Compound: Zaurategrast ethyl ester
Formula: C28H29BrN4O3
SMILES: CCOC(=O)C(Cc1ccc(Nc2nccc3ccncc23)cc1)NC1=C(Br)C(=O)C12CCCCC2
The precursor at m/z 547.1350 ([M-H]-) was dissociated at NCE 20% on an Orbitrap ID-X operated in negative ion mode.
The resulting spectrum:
abundant [>30%]: 78.918
less abundant [5-30%]: 234.113
low abundance [<5%]: 467.208, 206.082, 393.172, 547.138
